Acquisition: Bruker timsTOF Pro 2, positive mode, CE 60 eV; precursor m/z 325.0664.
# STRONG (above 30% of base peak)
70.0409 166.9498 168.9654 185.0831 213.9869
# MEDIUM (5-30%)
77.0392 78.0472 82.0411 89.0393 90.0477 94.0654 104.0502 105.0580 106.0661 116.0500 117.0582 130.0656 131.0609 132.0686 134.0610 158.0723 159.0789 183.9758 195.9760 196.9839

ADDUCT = [M+H]+
FORMULA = C13H17BrN4O
SMILES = C(C)(C)n1ncnc1CNc1ccc(Br)c(CO)c1
